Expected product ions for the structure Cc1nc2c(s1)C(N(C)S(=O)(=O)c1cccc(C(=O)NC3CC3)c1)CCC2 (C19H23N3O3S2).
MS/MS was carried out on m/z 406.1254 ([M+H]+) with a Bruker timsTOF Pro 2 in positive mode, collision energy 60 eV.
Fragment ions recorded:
    75.024	107
    77.039	112
    94.066	205
    105.034	363
    111.027	125
    112.024	132
    121.029	114
    122.061	1000
    126.038	194
    138.026	82
    139.033	373
    152.054	646
    153.051	990
    167.065	923
    168.996	369
    170.028	427
    181.080	107
    198.024	939
Collision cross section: 188.1
